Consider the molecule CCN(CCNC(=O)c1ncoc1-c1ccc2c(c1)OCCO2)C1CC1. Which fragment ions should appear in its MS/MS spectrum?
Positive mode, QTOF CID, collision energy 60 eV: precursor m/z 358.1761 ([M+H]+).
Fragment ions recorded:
intense (above 30% of base peak) at m/z 174.0560 [C10H8NO2+] 147.0455 229.0615 [C12H9N2O3+] 202.0508 [C11H8NO3+] 163.0399.
moderate (5-30%) at m/z 173.0353 [C9H5N2O2+] 148.0423 203.0477 157.0407 [C9H5N2O+] 175.0525 230.0552 145.0404 201.0667 [C11H9N2O2+] 146.0609 [C9H8NO+] 211.0506 [C12H7N2O2+] 129.0462 201.0300 [C10H5N2O3+] 185.0350 [C10H5N2O2+] 186.0556 [C11H8NO2+].
faint (below 5%) at m/z 118.0658.
